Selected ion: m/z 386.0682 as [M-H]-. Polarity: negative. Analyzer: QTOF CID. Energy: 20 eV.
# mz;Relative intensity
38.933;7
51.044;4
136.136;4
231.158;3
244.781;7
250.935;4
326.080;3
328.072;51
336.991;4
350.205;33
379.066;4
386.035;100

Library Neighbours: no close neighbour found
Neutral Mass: 387.0752
Candidate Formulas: C17H16F3NO4S (+0.7 ppm), C16H14F4N3O2P (-1.3 ppm), C19H18Cl2F3N (-3.5 ppm); 165 CHNOPSFCl formulas within 10 ppm
Formula: C17H16F3NO4S
Groups: amide; alcohol; benzene ring; thiophene; trifluoromethyl
Smiles: O=C(NC(CO)c1ccccc1OC(F)(F)F)c1cc2c(s1)CCOC2
